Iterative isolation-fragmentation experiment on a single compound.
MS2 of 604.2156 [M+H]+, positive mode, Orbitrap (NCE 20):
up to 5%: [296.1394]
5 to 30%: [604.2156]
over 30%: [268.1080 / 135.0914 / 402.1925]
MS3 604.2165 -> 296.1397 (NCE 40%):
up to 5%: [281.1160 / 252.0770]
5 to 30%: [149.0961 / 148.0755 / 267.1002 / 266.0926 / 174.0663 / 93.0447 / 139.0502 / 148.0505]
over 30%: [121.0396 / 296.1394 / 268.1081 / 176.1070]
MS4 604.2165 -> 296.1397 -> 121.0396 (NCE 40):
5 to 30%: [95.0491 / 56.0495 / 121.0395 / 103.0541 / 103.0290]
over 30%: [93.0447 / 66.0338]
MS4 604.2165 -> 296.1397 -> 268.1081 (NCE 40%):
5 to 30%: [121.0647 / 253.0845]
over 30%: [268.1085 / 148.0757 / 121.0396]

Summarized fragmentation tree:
C32H29F3N5O4+ -(C15H11F3N2O2)-> C17H18N3O2+ -(C2H4)-> C15H14N3O2+
Question: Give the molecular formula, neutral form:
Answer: C32H28F3N5O4
Question: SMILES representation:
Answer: CCOc1ccc(-n2c(C(C)N(Cc3cccnc3)C(=O)Cc3ccc(OC(F)(F)F)cc3)nc3ncccc3c2=O)cc1
